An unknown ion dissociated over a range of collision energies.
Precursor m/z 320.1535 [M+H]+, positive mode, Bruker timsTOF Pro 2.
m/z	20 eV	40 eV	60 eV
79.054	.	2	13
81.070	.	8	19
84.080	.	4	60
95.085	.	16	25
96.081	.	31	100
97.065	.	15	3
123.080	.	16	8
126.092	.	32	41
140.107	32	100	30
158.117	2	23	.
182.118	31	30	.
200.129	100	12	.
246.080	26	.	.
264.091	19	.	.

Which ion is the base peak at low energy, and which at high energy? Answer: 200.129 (C10H18NO3+) and 96.081 (C6H10N+), respectively.
Q: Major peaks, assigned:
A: 264.091 C10H18NO5S+, 246.080 C10H16NO4S+, 200.129 C10H18NO3+, 182.118 C10H16NO2+, 158.117 C8H16NO2+, 140.107 C8H14NO+, 126.092 C7H12NO+, 123.080 C8H11O+
Q: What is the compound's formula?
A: C14H25NO5S
Q: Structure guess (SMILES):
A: CC(C)(C)S(=O)(=O)CC(=O)N1CCCC(CCC(=O)O)C1
Q: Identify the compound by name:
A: 3-{1-[2-(2-methylpropane-2-sulfonyl)acetyl]piperidin-3-yl}propanoic acid
